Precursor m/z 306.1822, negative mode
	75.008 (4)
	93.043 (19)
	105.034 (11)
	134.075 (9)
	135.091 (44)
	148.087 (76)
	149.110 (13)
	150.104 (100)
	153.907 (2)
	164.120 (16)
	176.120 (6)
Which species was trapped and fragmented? [M-H]-. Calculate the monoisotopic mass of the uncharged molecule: 307.1896. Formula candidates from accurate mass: C16H25N3O3 (-0.4 ppm), C9H22FN9O2 (+4.6 ppm), C14H30NO4P (-5.8 ppm), C14H22FN7 (-8.4 ppm); 15 CHNOPSFCl formulas within 10 ppm. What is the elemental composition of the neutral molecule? C16H25N3O3. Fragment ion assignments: 176.120 C10H14N3-; 164.120 C9H14N3-; 150.104 C8H12N3-; 149.110 C9H13N2-; 148.087 C8H10N3-. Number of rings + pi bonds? 6. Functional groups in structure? carboxylic acid; methoxy; piperidine; pyrimidine. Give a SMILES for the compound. COCC1(C(=O)O)CCCN(c2cc(C(C)(C)C)ncn2)C1. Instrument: Bruker timsTOF Pro 2. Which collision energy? 60 eV. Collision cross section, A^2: 201.5.
